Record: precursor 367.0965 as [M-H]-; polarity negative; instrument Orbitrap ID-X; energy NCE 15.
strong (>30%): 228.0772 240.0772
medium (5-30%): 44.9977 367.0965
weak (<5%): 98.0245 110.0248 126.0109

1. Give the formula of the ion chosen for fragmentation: C19H16ClN4O2-
2. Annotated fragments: 240.0772 C13H10N3O2-; 228.0772 C12H10N3O2-; 98.0245 C4H4NO2-
3. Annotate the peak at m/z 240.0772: C13H10N3O2-
4. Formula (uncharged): C19H17ClN4O2
5. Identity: N-[(1H-1,3-benzodiazol-2-yl)methyl]-1-(4-chlorophenyl)-5-oxopyrrolidine-3-carboxamide
6. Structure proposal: O=C(NCc1nc2ccccc2[nH]1)C1CC(=O)N(c2ccc(Cl)cc2)C1
